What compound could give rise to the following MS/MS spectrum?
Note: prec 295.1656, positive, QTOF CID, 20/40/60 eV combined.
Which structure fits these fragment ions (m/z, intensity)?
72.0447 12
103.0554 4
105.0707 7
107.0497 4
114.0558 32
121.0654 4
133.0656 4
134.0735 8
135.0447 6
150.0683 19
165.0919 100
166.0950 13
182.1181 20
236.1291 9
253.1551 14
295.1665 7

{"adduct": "[M+H]+", "neutral_losses": "C2H2O (ketene) to 253.1551", "formula": "C15H22N2O4", "smiles": "COc1ccc(CCNC(=O)CCNC(C)=O)cc1OC"}
